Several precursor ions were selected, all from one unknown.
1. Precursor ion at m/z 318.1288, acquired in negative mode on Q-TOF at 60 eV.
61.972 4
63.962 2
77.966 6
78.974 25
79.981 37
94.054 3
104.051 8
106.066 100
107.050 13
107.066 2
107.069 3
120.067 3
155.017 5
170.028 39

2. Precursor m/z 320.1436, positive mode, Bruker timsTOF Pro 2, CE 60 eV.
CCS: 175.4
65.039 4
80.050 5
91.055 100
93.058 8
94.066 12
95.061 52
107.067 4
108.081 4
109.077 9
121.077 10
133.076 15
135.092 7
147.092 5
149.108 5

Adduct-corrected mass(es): 319.1361 from 318.1288 as [M-H]-, 319.1363 from 320.1436 as [M+H]+.
{"formula": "C16H21N3O2S", "fragments": "from the [M-H]- precursor, 170.028 C7H8NO2S-; 106.066 C7H8N-; 104.051 C7H6N-; 79.981 H2NO2S-; 78.974 HNO2S-", "smiles": "Cc1ccc(S(=O)(=O)N2CCCCC2c2cc(C)n[nH]2)cc1"}
